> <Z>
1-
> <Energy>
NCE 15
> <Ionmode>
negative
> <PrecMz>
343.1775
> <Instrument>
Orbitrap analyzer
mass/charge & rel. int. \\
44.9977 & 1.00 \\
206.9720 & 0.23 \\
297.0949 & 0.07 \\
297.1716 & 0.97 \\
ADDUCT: [M+HCOO]-
FORMULA: C17H22N4O
FRAGMENTS: 297.1716 C17H21N4O-
SMILES: CC(=O)Nc1cccc(C(C)NCc2cnc3n2CCC3)c1
